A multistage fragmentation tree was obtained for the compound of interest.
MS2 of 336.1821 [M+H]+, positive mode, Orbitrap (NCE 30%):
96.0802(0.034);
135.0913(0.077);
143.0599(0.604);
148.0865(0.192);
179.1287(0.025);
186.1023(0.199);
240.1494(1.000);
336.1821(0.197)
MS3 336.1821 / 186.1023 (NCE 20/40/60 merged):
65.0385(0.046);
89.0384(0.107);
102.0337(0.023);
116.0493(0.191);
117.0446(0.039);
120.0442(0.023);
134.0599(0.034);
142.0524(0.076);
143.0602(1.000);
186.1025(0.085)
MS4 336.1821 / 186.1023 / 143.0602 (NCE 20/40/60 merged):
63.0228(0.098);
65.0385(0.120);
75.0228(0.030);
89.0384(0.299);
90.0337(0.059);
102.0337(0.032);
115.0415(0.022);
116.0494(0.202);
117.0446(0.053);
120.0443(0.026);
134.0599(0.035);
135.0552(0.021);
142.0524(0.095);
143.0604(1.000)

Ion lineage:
C19H22N5O+, minus C8H10N2O gives C11H12N3+, minus C2H5N gives C9H7N2+
Molecular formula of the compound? C19H21N5O. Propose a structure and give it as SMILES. c1cnc(OCC2CCCN(Cc3ccc4nccnc4c3)C2)cn1.
